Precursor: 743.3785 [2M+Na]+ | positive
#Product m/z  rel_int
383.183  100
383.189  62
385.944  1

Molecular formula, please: C22H24N4O. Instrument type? Bruker timsTOF Pro 2. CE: 40 eV.
